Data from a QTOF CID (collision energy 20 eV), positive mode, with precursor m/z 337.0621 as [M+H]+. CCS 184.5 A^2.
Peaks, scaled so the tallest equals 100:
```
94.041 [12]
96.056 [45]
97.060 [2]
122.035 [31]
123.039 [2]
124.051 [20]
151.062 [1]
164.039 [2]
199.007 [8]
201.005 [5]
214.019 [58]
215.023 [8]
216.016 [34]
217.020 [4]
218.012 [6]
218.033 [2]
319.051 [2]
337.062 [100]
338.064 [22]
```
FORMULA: C15H14Cl2N4O
SMILES: CC1c2cc(Cl)c(Cl)cc2CCN1C(=O)c1nccnc1N
